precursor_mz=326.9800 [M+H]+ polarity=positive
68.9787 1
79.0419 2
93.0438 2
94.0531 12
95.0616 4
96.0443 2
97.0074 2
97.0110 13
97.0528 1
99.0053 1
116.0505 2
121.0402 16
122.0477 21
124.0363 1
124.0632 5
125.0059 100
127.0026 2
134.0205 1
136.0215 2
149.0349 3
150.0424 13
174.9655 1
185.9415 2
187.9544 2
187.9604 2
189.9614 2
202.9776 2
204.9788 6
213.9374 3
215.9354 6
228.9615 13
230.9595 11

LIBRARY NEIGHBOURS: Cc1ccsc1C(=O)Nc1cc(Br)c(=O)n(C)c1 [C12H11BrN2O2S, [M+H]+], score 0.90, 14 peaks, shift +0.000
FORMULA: C12H11BrN2O2S
SMILES: C(=O)(Nc1cc(Br)c(=O)n(C)c1)c1ccc(C)s1
NAME: N-(5-bromo-1-methyl-6-oxo-1,6-dihydropyridin-3-yl)-5-methylthiophene-2-carboxamide
INSTRUMENT: Bruker timsTOF Pro 2
COLLISION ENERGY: 60 eV
CCS: 163.9
